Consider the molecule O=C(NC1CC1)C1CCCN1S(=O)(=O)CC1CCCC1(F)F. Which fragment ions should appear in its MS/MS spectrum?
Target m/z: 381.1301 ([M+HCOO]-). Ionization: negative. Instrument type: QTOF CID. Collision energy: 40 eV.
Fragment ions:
125.0724,6|153.1032,100|163.0237,16
